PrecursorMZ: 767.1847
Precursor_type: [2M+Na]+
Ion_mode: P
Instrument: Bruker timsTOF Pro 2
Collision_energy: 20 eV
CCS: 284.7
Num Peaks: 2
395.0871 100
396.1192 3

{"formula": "C16H16ClF3N4O"}
